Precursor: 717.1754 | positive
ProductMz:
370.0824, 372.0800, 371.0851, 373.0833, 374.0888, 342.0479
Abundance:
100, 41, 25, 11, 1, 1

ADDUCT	[2M+Na]+
FORMULA	C18H18ClNO4
INSTRUMENT	Bruker timsTOF Pro 2
COLLISION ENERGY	stepped 20/40/60 eV
CCS	248.2
